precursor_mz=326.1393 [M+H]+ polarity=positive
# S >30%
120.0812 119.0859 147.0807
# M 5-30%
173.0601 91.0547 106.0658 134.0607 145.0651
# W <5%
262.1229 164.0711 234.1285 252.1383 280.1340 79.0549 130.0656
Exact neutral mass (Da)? 325.1314
What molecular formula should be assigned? C19H19NO4
Top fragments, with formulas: 173.0601 C11H9O2+, 147.0807 C10H11O+, 120.0812 C8H10N+, 119.0859 C9H11+, 91.0547 C7H7+
Which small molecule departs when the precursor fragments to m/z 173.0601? C8H11NO2
Assigned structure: Cc1cc2c(cc1C)C(C(=O)Nc1cccc(CC(=O)O)c1)CO2
Which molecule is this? 2-[3-(5,6-dimethyl-2,3-dihydro-1-benzofuran-3-amido)phenyl]acetic acid
Which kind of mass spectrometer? Bruker timsTOF Pro 2
CE: 40 eV
Collision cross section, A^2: 179.4
